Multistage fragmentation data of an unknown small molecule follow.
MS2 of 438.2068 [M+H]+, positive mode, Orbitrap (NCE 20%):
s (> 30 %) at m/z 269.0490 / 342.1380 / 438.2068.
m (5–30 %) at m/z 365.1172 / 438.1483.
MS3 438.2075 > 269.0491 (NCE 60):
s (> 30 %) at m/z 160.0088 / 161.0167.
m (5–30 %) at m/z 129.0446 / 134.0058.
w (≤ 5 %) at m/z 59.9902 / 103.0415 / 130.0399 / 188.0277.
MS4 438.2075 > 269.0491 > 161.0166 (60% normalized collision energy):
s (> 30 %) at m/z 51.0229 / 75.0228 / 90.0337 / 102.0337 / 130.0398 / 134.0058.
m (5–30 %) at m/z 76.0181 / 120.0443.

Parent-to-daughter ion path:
C22H28N7OS+ -(C9H19N3)-> C13H9N4OS+
Q: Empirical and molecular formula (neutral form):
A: C22H27N7OS
Q: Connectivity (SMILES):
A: CCN(CC)C(=O)CSc1nc2ccccc2c2nc(CCn3nc(C)cc3C)nn12
